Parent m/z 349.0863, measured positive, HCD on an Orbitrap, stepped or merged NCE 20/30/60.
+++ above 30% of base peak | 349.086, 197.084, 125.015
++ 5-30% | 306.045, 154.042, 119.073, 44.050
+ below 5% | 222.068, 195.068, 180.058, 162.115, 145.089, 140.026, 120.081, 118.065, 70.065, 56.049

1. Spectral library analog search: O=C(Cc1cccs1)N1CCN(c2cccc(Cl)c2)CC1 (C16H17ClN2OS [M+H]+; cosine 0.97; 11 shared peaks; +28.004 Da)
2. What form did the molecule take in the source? [M+H]+
3. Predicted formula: C18H18Cl2N2O
4. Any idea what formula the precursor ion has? C18H19Cl2N2O+
5. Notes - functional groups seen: amide; aniline nitrogen; benzene ring; piperazine; aryl chloride
6. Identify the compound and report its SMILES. O=C(Cc1ccc(Cl)cc1)N1CCN(c2ccc(Cl)cc2)CC1
